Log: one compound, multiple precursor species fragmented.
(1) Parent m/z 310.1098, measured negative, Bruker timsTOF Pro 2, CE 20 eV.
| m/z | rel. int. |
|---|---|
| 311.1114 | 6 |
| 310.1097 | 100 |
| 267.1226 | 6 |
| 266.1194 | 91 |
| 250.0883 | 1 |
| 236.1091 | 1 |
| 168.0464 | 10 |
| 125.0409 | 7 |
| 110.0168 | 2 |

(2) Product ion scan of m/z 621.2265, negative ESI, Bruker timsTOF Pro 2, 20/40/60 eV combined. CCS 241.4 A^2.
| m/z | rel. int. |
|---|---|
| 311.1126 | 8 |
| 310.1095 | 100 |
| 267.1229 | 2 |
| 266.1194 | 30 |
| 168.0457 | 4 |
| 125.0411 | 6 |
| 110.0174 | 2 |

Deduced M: 311.1171 from 310.1098 as [M-H]-; 311.1169 from 621.2265 as [2M-H]-.
Q: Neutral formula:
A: C15H18FNO5
Q: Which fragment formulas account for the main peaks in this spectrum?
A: from the [M-H]- precursor, 266.1194 C14H17FNO3-, 168.0464 C8H7FNO2-, 125.0409 C7H6FO-
Q: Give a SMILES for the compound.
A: COc1cc(C(=O)NC(C(=O)O)C2CCOCC2)ccc1F
